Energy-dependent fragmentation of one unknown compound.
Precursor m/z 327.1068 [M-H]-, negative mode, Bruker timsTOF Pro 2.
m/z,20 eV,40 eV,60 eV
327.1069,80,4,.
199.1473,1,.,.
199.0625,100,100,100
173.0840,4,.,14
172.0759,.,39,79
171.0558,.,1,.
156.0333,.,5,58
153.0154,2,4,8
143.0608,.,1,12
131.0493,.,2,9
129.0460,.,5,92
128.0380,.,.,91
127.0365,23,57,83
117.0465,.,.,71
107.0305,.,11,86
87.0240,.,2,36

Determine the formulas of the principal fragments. 199.0625 C10H7N4O-; 143.0608 C9H7N2-; 129.0460 C8H5N2-; 128.0380 C8H4N2-; 127.0365 C7H5F2-; 107.0305 C7H4F-; 87.0240 C7H3-. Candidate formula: C17H14F2N4O. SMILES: Cc1n[nH]c(-c2ccc(NC(=O)Cc3ccc(F)c(F)c3)cc2)n1. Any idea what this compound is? 2-(3,4-difluorophenyl)-N-[4-(3-methyl-1H-1,2,4-triazol-5-yl)phenyl]acetamide.
